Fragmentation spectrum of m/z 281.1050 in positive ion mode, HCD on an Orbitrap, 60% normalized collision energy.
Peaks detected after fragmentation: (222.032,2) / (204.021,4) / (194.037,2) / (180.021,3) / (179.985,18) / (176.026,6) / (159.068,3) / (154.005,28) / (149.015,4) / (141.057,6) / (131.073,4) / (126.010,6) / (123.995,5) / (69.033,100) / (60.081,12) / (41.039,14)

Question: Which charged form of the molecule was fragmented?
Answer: [M+H]+
Question: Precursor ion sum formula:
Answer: C14H18ClN2O2+
Question: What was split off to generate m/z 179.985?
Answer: C6H15N
Question: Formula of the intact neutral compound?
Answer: C14H17ClN2O2
Question: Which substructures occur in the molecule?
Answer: amide; benzene ring; aryl chloride
Question: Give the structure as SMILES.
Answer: Clc1ccc(C(=O)NC(C)C)c(NC(=O)C2CC2)c1
